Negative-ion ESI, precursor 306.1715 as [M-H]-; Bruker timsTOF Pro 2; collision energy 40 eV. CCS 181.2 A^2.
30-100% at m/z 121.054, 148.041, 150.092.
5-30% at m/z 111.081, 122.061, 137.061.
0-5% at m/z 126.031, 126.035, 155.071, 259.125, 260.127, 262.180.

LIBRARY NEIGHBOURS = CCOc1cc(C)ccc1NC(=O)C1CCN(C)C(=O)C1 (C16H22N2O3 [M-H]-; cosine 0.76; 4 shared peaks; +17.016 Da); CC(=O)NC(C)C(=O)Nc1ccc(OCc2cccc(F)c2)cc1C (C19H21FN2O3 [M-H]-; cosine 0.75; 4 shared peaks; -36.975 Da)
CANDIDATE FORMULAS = C17H25NO4 (+1.4 ppm), C15H27F2NOS (+2.1 ppm), C14H26FNO5 (-2.4 ppm), C17H26ClN3 (-8.9 ppm); 15 CHNOPSFCl formulas within 10 ppm
FORMULA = C17H25NO4
FRAGMENTS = 150.092 C9H12NO-; 148.041 C8H6NO2-; 122.061 C7H8NO-; 121.054 C7H7NO-; 111.081 C7H11O-
SMILES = c1(C)ccc(NC(=O)CC(CC)(CC)C(=O)O)cc1OCC
